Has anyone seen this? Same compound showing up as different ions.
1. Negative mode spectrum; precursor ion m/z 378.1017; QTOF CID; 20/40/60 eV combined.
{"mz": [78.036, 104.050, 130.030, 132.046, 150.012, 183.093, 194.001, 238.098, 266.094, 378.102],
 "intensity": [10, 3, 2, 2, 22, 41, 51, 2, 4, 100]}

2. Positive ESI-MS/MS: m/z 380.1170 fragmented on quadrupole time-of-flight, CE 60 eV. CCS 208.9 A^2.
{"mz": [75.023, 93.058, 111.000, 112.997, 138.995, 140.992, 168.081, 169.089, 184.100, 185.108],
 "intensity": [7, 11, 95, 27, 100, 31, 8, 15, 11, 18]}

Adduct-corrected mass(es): 379.1090 from 378.1017 as [M-H]-; 379.1097 from 380.1170 as [M+H]+.
Formula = C21H18ClN3O2
Fragments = from the [M+H]+ precursor, 185.108 C12H13N2+, 184.100 C12H12N2+, 169.089 C12H11N+, 138.995 C7H4ClO+, 111.000 C6H4Cl+
Smiles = O=C(CNC(=O)c1cccc(Cl)c1)Nc1ccc(Cc2ccncc2)cc1
